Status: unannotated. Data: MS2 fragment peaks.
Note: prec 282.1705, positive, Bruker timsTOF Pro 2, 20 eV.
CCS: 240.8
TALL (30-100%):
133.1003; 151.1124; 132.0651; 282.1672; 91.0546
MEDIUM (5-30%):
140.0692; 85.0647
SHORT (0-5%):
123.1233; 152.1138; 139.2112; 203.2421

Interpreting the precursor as [M+H]+ gives M = 282.1705 - 1.0073, i.e. 281.1632 Da.
Got 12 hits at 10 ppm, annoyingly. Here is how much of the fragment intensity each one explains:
C15H23NO4 +1.8 ppm, 96%
C12H24FNO5 -2.2 ppm, 55%
C9H24N5O3P +5.5 ppm, 80%
C13H20FN5O -7.0 ppm, 79%
C8H20FN7O3 +7.3 ppm, 91%
In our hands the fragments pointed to C15H23NO4: +1.8 ppm, RDBE 5.
Given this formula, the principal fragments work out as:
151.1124 C10H15O+, loss of C5H9NO3
140.0692 C7H10NO2+, loss of C8H14O2
133.1003 C10H13+, loss of C5H11NO4
132.0651 C5H10NO3+, loss of C10H14O
91.0546 C7H7+, loss of C8H17NO4
Fragment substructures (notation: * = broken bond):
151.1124 *C(=O)C1CC1C1CCCCC1
132.0651 *N1CCOC(C(=O)O)C1
Note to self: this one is O=C(O)C1CN(C(=O)C2CC2C2CCCCC2)CCO1, C15H23NO4.
Note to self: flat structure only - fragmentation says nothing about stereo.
